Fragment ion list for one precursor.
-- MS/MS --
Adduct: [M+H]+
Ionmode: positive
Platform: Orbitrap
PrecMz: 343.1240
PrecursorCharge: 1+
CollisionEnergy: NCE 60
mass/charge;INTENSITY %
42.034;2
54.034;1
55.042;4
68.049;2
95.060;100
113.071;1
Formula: C14H19FN4O3S
Smiles: CC(CO)NS(=O)(=O)c1cc(F)ccc1NCc1ccn(C)n1
